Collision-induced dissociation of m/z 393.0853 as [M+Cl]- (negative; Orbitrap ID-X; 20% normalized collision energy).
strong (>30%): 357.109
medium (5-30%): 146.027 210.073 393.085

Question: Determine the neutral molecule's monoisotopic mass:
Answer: 358.1163
Question: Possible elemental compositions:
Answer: C15H22ClF3O4 (+0.1 ppm), C16H20F2N2O3S (-1.0 ppm), C24H16F2O (-2.9 ppm); 49 CHNOPSFCl formulas within 5 ppm
Question: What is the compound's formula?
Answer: C16H20F2N2O3S
Question: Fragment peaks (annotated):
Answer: 357.109 C16H19F2N2O3S-
Question: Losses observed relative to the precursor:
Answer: ClH (hydrogen chloride) to 357.109
Question: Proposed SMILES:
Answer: CC1(c2ccc(F)c(F)c2)CC1C(=O)NC1CC(NS(C)(=O)=O)C1
